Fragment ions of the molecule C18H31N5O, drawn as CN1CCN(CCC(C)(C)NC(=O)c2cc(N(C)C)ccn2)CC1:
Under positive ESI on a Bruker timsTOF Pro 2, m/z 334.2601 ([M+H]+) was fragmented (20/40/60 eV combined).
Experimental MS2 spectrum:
high (above 30% of base peak): m/z 334.261 [C18H32N5O+] 234.161 [C13H20N3O+] 148.088 [C8H10N3+] 121.077 [C7H9N2+]
mid (5-30%): m/z 206.130 [C11H16N3O+] 149.084 113.108 [C6H13N2+]
low (below 5%): m/z 169.171 [C10H21N2+] 166.098 [C8H12N3O+] 139.087 [C7H11N2O+] 98.084 [C5H10N2+] 70.066 [C4H8N+]
Ion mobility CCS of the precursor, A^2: 184.2
